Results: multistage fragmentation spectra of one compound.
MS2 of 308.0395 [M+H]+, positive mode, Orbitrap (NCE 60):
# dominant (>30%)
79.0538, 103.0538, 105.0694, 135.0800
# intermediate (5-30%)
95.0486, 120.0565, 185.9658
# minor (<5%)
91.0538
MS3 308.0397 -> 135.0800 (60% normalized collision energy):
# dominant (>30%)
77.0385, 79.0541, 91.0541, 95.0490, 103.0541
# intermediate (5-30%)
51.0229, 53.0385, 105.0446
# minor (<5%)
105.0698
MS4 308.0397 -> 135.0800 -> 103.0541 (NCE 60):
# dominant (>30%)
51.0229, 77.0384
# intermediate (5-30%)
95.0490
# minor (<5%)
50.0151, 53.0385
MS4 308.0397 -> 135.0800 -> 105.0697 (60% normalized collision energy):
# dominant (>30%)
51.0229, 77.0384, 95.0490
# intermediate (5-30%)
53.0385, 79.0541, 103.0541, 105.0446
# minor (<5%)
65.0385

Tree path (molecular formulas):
C13H15BrN3O+ -(C4H4BrN3)-> C9H11O+ -(CH4O)-> C8H7+
C13H15BrN3O+ -(C4H4BrN3)-> C9H11O+ -(CH2O)-> C8H9+
FORMULA	C13H14BrN3O
NAME	5-bromo-N-[2-(3-methoxyphenyl)ethyl]pyrimidin-2-amine
SMILES	COc1cccc(CCNc2ncc(Br)cn2)c1
